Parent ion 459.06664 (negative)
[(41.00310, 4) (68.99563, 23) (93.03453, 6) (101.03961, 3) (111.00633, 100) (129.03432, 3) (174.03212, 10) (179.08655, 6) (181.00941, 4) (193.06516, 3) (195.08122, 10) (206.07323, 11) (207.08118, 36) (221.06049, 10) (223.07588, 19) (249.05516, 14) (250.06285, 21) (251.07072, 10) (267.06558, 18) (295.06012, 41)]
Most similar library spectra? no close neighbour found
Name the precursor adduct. [M-H]-
Monoisotopic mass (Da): 460.0745
Formula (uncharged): C21H14F6O5
Which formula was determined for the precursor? C21H13F6O5-
Assign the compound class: Coumarins and derivatives / Hydroxycoumarins
Compound: Tecarfarin
Output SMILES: CC(OC(=O)c1ccc(Cc2c(O)c3ccccc3oc2=O)cc1)(C(F)(F)F)C(F)(F)F
MS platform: Orbitrap ID-X
CE: NCE 60%
